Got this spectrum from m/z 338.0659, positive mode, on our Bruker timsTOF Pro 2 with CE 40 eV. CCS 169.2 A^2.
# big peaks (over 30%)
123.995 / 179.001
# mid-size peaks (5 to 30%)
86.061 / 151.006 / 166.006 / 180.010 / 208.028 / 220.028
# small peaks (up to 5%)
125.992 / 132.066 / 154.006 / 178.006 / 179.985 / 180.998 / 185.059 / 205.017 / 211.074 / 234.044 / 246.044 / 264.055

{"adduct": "[M+H]+", "neutral_mass": "337.0578", "formula": "C13H12ClN5O4", "precursor_ion": "C13H13ClN5O4+", "fragments": "166.006 C8H5ClNO+, 123.995 C6H3ClN+, 86.061 C4H8NO+", "smiles": "O=C(O)C1CN(C(=O)c2cc(Cl)ccc2-n2cnnn2)CCO1"}
